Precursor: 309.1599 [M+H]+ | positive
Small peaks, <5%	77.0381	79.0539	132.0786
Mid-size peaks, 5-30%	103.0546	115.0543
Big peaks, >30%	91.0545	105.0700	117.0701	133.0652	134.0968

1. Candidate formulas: C10H22FN6O2P (+0.1 ppm), C19H20N2O2 (+0.5 ppm), C13H26Cl2N4 (-2.7 ppm), C11H25ClN6S (-7.7 ppm); 28 CHNOPSFCl formulas within 10 ppm
2. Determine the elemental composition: C19H20N2O2
3. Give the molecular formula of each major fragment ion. 134.0968 C9H12N+; 133.0652 C9H9O+; 117.0701 C9H9+
4. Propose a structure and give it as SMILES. O=C(NC1CC1c1ccccc1)NC1c2ccccc2CC1O
5. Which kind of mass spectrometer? Bruker timsTOF Pro 2
6. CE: 40 eV
7. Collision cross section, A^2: 170.0
